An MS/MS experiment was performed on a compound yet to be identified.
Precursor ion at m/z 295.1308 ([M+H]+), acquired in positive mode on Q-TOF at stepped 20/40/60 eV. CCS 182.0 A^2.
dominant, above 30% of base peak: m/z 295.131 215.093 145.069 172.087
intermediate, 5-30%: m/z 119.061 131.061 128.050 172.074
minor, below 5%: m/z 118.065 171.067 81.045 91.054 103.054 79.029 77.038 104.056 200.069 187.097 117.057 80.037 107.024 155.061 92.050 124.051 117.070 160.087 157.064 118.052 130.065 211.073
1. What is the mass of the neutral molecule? 294.1229
2. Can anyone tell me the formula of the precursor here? C15H15N6O+
3. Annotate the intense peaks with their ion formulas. 215.093 C11H11N4O+; 172.087 C10H10N3+; 128.050 C9H6N+
4. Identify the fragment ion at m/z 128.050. C9H6N+
5. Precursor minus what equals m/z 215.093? C4H4N2
6. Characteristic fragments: 91.054 = benzyl/tropylium, 77.038 = phenyl
7. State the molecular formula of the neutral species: C15H14N6O
8. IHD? 12
9. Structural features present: amide; benzene ring
10. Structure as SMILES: c1ncn(-c2ccc(C(C)NC(=O)c3cnccn3)cc2)n1
